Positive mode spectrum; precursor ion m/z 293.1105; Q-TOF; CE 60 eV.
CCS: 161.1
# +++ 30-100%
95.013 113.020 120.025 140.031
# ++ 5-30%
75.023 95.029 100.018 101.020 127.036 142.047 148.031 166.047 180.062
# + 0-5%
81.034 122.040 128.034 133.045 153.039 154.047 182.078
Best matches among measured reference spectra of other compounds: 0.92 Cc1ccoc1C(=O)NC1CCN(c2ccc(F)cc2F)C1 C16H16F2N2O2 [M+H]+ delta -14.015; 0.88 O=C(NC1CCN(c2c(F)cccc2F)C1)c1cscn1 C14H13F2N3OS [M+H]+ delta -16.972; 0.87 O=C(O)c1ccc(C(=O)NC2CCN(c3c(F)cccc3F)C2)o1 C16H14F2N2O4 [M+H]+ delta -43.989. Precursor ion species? [M+H]+. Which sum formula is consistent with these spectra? C15H14F2N2O2. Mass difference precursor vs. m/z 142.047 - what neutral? C8H9NO2. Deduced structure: O=C(NC1CCN(c2ccc(F)cc2F)C1)c1ccco1.
